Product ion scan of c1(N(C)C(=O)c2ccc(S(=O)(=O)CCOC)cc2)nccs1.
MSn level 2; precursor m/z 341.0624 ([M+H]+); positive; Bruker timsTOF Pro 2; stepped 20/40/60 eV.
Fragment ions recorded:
# high, > 30 %
105.034 [C7H5O+] 227.038 [C10H11O4S+] 240.070 [C11H14NO3S+] 341.063 [C14H17N2O4S2+]
# mid, 5–30 %
77.039 [C6H5+] 121.029 135.045
# low, ≤ 5 %
93.034 104.026 [C7H4O+] 117.058 [C8H7N+]
Ion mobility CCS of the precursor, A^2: 181.2
